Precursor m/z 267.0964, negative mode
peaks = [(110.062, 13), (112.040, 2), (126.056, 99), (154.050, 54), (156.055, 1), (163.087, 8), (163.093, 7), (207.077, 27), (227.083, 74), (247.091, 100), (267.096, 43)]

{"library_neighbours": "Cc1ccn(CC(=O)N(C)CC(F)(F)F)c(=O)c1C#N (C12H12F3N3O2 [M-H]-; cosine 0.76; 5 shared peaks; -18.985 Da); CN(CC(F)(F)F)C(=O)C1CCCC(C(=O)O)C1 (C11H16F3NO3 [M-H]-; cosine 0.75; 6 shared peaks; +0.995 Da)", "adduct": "[M-H]-", "candidate_formulas": "C10H15F3N2O3 (+0.7 ppm), C11H19F2O3P (-1.2 ppm), C13H17FN2OS (-3.3 ppm), C8H15ClF2N6 (+8.2 ppm), C9H21N2O3PS (+9.8 ppm); 23 CHNOPSFCl formulas within 10 ppm", "formula": "C10H15F3N2O3", "fragments": "247.091 C10H13F2N2O3-, 227.083 C10H12FN2O3-, 126.056 C6H8NO2-", "groups": "carboxylic acid, amide, tertiary amine, pyrrolidine, trifluoromethyl", "smiles": "CN(CC(F)(F)F)C(=O)CN1CCCC1C(=O)O", "instrument": "Bruker timsTOF Pro 2", "collision_energy": "20 eV", "ccs": "154.1"}
